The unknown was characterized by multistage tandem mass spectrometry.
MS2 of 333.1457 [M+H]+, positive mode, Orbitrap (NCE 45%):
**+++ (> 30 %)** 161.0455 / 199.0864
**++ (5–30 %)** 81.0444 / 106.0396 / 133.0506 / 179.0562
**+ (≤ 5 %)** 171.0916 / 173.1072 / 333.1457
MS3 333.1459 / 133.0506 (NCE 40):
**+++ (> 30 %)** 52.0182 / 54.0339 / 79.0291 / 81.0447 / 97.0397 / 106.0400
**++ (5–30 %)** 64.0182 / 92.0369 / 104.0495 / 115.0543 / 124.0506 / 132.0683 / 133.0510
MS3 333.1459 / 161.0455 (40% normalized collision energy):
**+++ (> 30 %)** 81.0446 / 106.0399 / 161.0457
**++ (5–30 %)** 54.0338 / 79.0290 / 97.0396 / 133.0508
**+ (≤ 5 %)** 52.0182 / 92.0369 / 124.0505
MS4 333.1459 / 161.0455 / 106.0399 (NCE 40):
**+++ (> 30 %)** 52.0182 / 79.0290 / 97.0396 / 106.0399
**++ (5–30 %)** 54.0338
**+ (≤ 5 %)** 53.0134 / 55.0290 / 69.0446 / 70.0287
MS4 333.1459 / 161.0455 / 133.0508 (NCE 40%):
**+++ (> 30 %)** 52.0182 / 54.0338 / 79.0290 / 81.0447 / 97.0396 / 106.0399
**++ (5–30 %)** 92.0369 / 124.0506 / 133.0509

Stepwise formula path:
C18H17N6O+, minus C12H12N2O gives C6H5N4+
C18H17N6O+, minus C11H12N2 gives C7H5N4O+, minus C2HNO gives C5H4N3+
C18H17N6O+, minus C11H12N2 gives C7H5N4O+, minus CO gives C6H5N4+
Formula: C18H16N6O. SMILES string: Cc1cc(C)n(-c2ccc(C(=O)Nc3cn4cccnc4n3)cc2)n1.
